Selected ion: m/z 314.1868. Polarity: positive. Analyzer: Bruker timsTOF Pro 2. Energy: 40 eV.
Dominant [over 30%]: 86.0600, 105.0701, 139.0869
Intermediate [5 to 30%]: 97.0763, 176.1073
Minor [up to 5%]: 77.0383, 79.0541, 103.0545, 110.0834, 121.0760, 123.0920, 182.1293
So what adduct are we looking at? [M+H]+
Formula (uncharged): C18H23N3O2
Which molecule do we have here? 1-[3-(3,5-dimethyl-1H-pyrazol-4-yl)morpholin-4-yl]-2-(2-methylphenyl)ethan-1-one
Canonical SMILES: Cc1ccccc1CC(=O)N1CCOCC1c1c(C)n[nH]c1C
